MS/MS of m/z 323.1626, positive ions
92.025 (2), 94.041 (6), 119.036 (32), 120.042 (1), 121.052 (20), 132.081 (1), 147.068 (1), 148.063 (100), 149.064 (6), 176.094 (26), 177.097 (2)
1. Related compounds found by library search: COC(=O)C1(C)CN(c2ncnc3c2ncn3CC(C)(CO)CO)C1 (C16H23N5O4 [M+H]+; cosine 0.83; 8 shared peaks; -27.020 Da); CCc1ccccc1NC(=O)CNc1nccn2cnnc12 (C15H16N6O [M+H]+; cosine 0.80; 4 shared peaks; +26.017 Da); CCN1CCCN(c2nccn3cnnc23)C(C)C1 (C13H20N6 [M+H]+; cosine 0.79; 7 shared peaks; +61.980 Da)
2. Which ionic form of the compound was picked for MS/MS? [M+H]+
3. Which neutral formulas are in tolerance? C14H19FN6O2 (-0.1 ppm), C9H20ClFN10 (+2.6 ppm), C17H18N6O (+3.5 ppm), C19H24F2S (-4.2 ppm), C15H28Cl2N2O (-7.9 ppm); 37 CHNOPSFCl formulas within 10 ppm
4. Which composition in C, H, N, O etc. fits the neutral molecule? C17H18N6O
5. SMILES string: CCn1cnc2c(NCC(=O)N3CCc4ccccc43)ncnc21
6. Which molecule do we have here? 1-(2,3-dihydro-1H-indol-1-yl)-2-[(9-ethyl-9H-purin-6-yl)amino]ethan-1-one
7. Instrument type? Bruker timsTOF Pro 2
8. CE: 60 eV
9. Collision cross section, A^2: 179.8
